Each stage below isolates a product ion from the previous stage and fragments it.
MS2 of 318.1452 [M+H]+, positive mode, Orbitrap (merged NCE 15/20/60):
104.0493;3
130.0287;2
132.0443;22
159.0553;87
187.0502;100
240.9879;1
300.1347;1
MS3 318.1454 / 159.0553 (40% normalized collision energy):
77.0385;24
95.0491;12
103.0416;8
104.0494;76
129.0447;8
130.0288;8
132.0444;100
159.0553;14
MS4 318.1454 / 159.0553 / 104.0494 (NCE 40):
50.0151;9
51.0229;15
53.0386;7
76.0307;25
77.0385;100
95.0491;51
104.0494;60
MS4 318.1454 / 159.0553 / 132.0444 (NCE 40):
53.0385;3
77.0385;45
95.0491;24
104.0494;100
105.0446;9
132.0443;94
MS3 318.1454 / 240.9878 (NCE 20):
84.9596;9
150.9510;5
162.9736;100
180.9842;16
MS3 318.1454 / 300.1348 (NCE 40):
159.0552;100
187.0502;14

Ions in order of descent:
C16H20N3O4+, minus C7H13NO3 gives C9H7N2O+, minus C2HNO gives C7H6N+
C16H20N3O4+, minus C7H13NO3 gives C9H7N2O+, minus CHN gives C8H6NO+
C16H20N3O4+, minus H2O gives C16H18N3O3+
Q: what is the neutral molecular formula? C16H19N3O4
Connectivity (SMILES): C(=O)(O)C(CC(C)C)NC(=O)Cn1ncc2ccccc2c1=O
